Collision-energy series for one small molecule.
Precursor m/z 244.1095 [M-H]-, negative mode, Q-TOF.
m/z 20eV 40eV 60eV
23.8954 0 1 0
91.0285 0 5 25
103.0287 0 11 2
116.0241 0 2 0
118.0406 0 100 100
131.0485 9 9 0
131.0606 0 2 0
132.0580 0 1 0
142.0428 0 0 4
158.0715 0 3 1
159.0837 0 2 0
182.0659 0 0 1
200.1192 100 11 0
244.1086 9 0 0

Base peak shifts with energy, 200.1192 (C12H14N3-) first, then 118.0406 (C6H4N3-) at the top of the ramp.
1. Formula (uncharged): C13H15N3O2
2. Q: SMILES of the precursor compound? C(=O)(O)C1CC(C)CN(c2cnccc2C#N)C1
